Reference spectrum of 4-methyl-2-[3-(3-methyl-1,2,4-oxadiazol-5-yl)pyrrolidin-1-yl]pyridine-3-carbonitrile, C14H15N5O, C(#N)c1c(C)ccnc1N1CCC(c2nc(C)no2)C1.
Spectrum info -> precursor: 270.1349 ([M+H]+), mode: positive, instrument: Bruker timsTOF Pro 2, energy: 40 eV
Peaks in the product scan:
Mz 212.082 Int 13
Mz 196.088 Int 85
Mz 186.104 Int 37
Mz 184.088 Int 29
Mz 171.080 Int 26
Mz 170.075 Int 15
Mz 169.077 Int 57
Mz 159.092 Int 13
Mz 158.074 Int 9
Mz 157.076 Int 7
Mz 146.072 Int 100
Mz 144.056 Int 12
Mz 135.056 Int 8
Mz 134.072 Int 14
Mz 125.072 Int 12
Mz 119.062 Int 18
Mz 117.045 Int 58
Mz 92.050 Int 7
Mz 90.035 Int 7
Mz 80.050 Int 7
